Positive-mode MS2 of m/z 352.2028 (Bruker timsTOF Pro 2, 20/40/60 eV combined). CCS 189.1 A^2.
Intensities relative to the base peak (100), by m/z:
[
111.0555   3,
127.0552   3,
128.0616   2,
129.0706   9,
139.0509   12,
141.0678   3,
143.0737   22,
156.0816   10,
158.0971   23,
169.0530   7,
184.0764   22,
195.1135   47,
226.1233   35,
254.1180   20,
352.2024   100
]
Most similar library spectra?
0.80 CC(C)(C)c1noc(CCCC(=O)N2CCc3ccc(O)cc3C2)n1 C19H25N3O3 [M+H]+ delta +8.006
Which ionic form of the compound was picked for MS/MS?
[M+H]+
Neutral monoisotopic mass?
351.1947
Q: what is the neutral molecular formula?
C21H25N3O2
Formula, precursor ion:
C21H26N3O2+
Which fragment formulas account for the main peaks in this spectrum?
226.1233 C15H16NO+, 195.1135 C10H15N2O2+, 158.0971 C11H12N+
In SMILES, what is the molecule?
CN(C(=O)CCCc1nc(C(C)(C)C)no1)c1cccc2ccccc12
Identity:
4-(3-tert-butyl-1,2,4-oxadiazol-5-yl)-N-methyl-N-(naphthalen-1-yl)butanamide
